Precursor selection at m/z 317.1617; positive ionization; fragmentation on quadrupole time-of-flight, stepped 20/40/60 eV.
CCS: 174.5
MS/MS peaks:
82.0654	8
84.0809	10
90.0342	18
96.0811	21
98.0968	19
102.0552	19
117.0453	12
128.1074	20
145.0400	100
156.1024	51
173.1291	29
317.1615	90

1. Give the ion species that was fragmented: [M+H]+
2. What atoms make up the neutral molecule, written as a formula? C16H20N4O3
3. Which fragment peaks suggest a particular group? 84.0809 = tetrahydropyridinium (piperidine type)
4. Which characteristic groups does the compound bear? amide, methoxy, benzene ring, piperidine, pyrazole
5. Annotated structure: COCC(=O)N1CCC(NC(=O)c2n[nH]c3ccccc23)CC1
